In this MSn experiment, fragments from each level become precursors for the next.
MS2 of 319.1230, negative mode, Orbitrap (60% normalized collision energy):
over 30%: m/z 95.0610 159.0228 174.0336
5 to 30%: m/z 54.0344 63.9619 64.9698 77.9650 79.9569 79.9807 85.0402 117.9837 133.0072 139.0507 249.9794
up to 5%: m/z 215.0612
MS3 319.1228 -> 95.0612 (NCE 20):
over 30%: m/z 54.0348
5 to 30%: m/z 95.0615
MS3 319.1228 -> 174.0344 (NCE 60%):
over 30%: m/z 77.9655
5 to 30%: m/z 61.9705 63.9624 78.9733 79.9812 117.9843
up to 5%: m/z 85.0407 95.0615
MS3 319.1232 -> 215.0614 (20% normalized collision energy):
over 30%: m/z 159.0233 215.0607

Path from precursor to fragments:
C15H19N4O2S- -(C10H12N2O2S)-> C5H7N2-
C15H19N4O2S- -(C10H11N)-> C5H8N3O2S-
1. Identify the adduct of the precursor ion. [M-H]-
2. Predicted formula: C15H20N4O2S
3. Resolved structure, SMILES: Cc1nn(C)cc1S(=O)(=O)NCC1Cc2ccccc2CN1
